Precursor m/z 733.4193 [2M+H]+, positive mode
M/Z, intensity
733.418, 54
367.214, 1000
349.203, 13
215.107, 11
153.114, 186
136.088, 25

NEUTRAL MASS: 366.2056
FORMULA: C21H26N4O2
FRAGMENTS: 367.214 C21H27N4O2+; 153.114 C7H13N4+
GROUPS: amide, benzene ring
SMILES: CC1(C)CC2(CC2C(=O)NCc2nnc3n2CCCC3)c2ccccc2O1
INSTRUMENT: Bruker timsTOF Pro 2
COLLISION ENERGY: 20/40/60 eV combined
CCS: 248.3
